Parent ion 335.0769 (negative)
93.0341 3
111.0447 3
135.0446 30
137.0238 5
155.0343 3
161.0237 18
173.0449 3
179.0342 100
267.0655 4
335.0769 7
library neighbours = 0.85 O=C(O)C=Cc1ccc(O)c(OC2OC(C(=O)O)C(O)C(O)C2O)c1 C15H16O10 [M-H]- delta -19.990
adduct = [M-H]-
candidate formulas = C8H11F3N10S (+0.2 ppm), C10H9FN10O3 (-0.4 ppm), C16H16O8 (-1.0 ppm), C13H22ClN2O2PS (+4.1 ppm), C9H13F5N4O4 (-4.5 ppm); 50 CHNOPSFCl formulas within 5 ppm
formula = C16H16O8
fragments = 267.0655 C16H11O4-, 179.0342 C9H7O4-, 161.0237 C9H5O3-, 137.0238 C7H5O3-, 135.0446 C8H7O2-
diagnostic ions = 179.0342 = caffeate
class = Phenylpropanoids and polyketides > Cinnamic acids and derivatives
smiles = Oc1ccc(C=CC(=O)OC2CC(C(=O)O)=CC(O)C2O)cc1O
name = 5-O-Caffeoylshikimic acid
reported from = Sarcandra glabra, Pteridium aquilinum and others
instrument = Orbitrap ID-X
collision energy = NCE 30
